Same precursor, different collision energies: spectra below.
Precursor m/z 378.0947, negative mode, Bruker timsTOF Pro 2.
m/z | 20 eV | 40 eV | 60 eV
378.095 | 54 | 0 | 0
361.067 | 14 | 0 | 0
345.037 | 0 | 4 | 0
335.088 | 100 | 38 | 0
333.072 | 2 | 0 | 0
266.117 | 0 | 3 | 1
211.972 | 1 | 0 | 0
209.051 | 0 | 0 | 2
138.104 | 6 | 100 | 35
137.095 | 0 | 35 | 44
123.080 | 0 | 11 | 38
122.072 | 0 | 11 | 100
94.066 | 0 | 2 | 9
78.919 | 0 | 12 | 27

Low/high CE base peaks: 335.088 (C15H20BrN4-) / 122.072 (C6H8N3-).
Which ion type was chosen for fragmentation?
[M-H]-
MS2 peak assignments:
361.067 C16H18BrN4O-, 335.088 C15H20BrN4-, 138.104 C7H12N3-, 122.072 C6H8N3-, 78.919 Br-
Neutral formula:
C16H22BrN5O
Translate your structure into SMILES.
CN(Cc1n[nH]c(C(C)(C)C)n1)C(C(N)=O)c1cccc(Br)c1
